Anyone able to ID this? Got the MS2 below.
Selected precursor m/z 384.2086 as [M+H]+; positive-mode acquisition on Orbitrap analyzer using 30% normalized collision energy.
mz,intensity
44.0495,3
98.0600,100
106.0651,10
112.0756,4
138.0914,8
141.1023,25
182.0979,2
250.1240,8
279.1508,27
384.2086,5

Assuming [M+H]+, subtracting the adduct gives 384.2086 - 1.0073 = 383.2013 Da for the neutral.
For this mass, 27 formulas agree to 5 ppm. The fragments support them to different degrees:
C13H28F2N7O2P +0.8 ppm, 100%
C22H26FN3O2 +1.1 ppm, 100%
C19H27F2N3O3 -1.9 ppm, 100%
C12H24F3N9O2 +2.1 ppm, 100%
C12H27F2N9OS -3.7 ppm, 100%
Coverage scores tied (C22H26FN3O2, C19H27F2N3O3); formula set to C22H26FN3O2 (+1.1 ppm, RDBE 11).
So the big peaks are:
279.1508 C15H20FN2O2+, loss of C7H7N
250.1240 C14H17FNO2+, loss of C8H10N2
141.1023 C7H13N2O+, loss of C15H14FNO
138.0914 C8H12NO+, loss of C14H15FN2O
112.0756 C6H10NO+, loss of C16H17FN2O
106.0651 C7H8N+, loss of C15H19FN2O2
98.0600 C5H8NO+, loss of C17H19FN2O
Top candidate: Spiramide, C22H26FN3O2, SMILES O=C1NCN(c2ccccc2)C12CCN(CCCOc1ccc(F)cc1)CC2
Chemical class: Azaspirodecane derivatives
